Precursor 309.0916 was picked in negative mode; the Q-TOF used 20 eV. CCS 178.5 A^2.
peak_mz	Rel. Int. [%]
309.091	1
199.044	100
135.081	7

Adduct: [M-H]-
Neutral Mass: 310.0987
Formula: C14H18N2O4S
Smiles: COc1c(C)cc(C)cc1S(=O)(=O)Nc1c(C)noc1C
